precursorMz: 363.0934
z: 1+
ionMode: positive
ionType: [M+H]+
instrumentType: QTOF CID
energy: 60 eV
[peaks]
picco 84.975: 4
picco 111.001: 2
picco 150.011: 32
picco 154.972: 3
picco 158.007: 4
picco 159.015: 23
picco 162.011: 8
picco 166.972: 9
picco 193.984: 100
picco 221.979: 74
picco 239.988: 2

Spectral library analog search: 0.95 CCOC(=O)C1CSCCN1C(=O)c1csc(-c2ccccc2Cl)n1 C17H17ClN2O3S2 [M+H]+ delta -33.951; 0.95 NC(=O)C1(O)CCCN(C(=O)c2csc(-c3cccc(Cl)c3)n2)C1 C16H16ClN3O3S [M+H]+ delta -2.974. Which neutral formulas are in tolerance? C18H19ClN2O2S (+1.5 ppm), C16H12F6N2O (+2.0 ppm), C23H16ClFO (-3.4 ppm), C13H16F6N2OS (-7.3 ppm); 131 CHNOPSFCl formulas within 10 ppm. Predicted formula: C18H19ClN2O2S. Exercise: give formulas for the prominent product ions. 221.979 C10H5ClNOS+; 193.984 C9H5ClNS+; 159.015 C9H5NS+; 158.007 C9H4NS+. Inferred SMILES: C1CN(C(=O)c2csc(-c3ccccc3Cl)n2)CC12CCCOC2.
